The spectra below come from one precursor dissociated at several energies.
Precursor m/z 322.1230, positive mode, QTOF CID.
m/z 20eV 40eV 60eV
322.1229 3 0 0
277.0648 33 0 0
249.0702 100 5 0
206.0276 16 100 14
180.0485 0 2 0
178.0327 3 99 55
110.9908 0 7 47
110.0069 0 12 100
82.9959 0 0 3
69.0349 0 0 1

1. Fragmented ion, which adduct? [M+H]+
2. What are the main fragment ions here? 277.0648 C13H13N2O3S+; 249.0702 C12H13N2O2S+; 206.0276 C10H8NO2S+; 178.0327 C9H8NOS+
3. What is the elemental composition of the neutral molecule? C15H19N3O3S
4. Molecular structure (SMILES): Cc1oc(-c2ccsc2)nc1CC(=O)NC(C)C(=O)N(C)C
